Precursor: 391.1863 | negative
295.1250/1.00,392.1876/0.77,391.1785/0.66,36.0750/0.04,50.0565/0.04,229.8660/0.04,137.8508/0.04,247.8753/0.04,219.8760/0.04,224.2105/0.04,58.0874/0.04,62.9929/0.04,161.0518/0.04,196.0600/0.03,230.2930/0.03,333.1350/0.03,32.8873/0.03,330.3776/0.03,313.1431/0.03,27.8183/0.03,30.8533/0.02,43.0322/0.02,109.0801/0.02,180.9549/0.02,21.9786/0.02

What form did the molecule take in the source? [M-H]-
Enter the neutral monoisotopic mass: 392.1911
Candidate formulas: C13H25FN8O5 (+1.0 ppm), C21H26F2N2O3 (+6.2 ppm), C21H24N6O2 (-6.4 ppm); 90 CHNOPSFCl formulas within 10 ppm
Formula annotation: C21H26F2N2O3
Main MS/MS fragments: 196.0600 C10H8F2NO-
Functional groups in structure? amide; benzene ring; pyrrolidine
Which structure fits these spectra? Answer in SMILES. O=C(NC1CC1c1ccc(OC(F)F)cc1)C1CCCN1C(=O)C1CCCC1
Instrument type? Bruker timsTOF Pro 2
Collision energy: 20/40/60 eV combined
CCS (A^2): 209.9
